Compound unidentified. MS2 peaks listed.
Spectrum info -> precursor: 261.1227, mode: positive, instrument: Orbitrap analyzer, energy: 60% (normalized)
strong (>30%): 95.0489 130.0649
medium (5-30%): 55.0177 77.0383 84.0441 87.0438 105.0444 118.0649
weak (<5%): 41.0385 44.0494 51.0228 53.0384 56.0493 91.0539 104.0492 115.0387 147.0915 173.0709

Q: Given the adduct [M+H]+, what is the neutral mass? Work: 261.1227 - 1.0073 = 260.1154 Da.
A 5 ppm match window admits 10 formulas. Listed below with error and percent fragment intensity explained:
C8H17N6O2P +1.4 ppm, 99%
C14H16N2O3 -2.6 ppm, 100%
C7H13FN8O2 +3.4 ppm, 97%
Equal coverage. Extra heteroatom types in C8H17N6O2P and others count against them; C14H16N2O3 stands (-2.6 ppm, RDBE 8).
Explaining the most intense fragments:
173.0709 C10H9N2O+, loss of C4H8O2
130.0649 C9H8N+, loss of C5H9NO3
118.0649 C8H8N+, loss of C6H9NO3
105.0444 C6H5N2+, loss of C8H12O3
87.0438 C4H7O2+, loss of C10H10N2O
84.0441 C4H6NO+, loss of C10H11NO2
77.0383 C6H5+, loss of C8H12N2O3; phenyl
56.0493 C3H6N+, loss of C11H11NO3
55.0177 C3H3O+, loss of C11H14N2O2
Fragment-to-structure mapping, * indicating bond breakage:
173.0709 *C(=O)N1CCC(c2ccccc2)=N1
130.0649 *CCC(=N*)c1ccccc1
118.0649 *CC(=N*)c1ccccc1
87.0438 *CCC(=O)OC
Record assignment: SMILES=c1cccc(C2=NN(C(=O)CCC(=O)OC)CC2)c1; formula=C14H16N2O3
